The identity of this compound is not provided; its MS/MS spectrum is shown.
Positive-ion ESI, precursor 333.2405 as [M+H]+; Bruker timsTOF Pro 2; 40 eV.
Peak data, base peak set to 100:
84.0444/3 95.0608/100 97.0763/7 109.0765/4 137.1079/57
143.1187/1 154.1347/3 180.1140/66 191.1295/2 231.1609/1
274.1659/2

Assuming [M+H]+, subtracting the adduct gives 333.2405 - 1.0073 = 332.2332 Da for the neutral.
Formula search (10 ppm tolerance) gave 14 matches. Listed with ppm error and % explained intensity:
C14H29FN6O2 -1.1 ppm, 71%
C17H28N6O +2.3 ppm, 100%
C15H33N4O2P -2.7 ppm, 72%
Note: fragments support C17H28N6O best. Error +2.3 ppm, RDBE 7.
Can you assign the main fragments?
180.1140 C9H14N3O+, loss of C8H15N3
137.1079 C8H13N2+, loss of C9H16N4O
109.0765 C6H9N2+, loss of C11H20N4O
97.0763 C5H9N2+, loss of C12H20N4O
95.0608 C5H7N2+, loss of C12H22N4O
84.0444 C4H6NO+, loss of C13H23N5
The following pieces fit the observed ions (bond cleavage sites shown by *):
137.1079 *C(C)Cn1nc(C)cc1C
109.0765 *Cn1nc(C)cc1C
Our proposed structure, CCCN(Cc1cnn(C)c1)C(=O)NC(C)Cn1nc(C)cc1C, matches the formula C17H28N6O.
